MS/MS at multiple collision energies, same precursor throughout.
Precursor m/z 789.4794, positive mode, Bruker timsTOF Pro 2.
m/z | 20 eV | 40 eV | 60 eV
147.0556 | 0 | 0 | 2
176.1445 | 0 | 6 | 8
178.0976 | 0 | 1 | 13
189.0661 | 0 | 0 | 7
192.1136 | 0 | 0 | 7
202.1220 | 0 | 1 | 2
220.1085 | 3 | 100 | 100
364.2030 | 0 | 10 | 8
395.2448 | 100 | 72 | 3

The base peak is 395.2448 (C23H31N4O2+) when the collision energy is low and 220.1085 (C11H14N3O2+) when it is high.
Adduct	[2M+H]+
Fragments	395.2448 C23H31N4O2+; 364.2030 C22H26N3O2+; 220.1085 C11H14N3O2+; 178.0976 C9H12N3O+
Formula	C23H30N4O2
Smiles	CN1C(=O)CCC(C(=O)N2CCC(Cc3ccccc3)CC2)C1c1cnn(C)c1
